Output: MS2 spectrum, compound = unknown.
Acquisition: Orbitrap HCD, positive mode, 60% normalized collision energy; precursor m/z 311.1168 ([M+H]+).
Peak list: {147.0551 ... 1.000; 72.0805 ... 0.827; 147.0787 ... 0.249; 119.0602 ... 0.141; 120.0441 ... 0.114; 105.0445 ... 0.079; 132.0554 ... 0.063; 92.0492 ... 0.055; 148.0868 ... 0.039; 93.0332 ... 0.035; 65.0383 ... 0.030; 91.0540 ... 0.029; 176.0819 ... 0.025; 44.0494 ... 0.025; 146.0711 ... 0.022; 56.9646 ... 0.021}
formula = C13H18N4O3S
smiles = O=S(=O)(NCCn1cc(-c2ccoc2)cn1)N1CCCC1
